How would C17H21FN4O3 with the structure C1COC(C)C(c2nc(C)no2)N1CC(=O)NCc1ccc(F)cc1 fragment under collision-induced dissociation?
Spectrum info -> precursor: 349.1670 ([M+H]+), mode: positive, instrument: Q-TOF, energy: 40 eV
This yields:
84.045 26 C4H6NO+
99.068 89
109.045 56 C7H6F+
112.076 999 C6H10NO+
265.136 46 C14H18FN2O2+
Collision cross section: 181.6
